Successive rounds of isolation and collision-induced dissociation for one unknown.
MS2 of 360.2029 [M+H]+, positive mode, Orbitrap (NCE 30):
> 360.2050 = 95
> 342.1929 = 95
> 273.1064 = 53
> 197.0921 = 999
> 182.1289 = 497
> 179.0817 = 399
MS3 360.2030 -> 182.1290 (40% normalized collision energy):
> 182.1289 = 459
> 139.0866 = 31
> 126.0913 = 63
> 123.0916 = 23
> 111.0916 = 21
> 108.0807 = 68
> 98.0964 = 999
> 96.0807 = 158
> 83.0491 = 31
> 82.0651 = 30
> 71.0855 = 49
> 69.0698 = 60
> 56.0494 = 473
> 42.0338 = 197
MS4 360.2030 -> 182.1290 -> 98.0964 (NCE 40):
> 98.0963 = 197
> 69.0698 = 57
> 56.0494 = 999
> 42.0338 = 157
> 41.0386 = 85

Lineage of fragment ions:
C18H26N5O3+ -(C9H10N2O2)-> C9H16N3O+ -(C3H4N2O)-> C6H12N+
State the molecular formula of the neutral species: C18H25N5O3. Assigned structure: Cc1noc(C2(C)CCN(C(=O)c3n[nH]c4c3CC(C)OC4C)CC2)n1.
